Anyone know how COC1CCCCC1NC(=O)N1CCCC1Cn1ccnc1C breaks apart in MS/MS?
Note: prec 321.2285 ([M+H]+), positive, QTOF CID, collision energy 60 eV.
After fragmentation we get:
high [above 30% of base peak]	84.082 81.071 127.088 79.055
mid [5-30%]	139.087 77.039 207.150 82.066 165.103
low [below 5%]	110.061 96.082
Ion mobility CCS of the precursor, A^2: 177.1
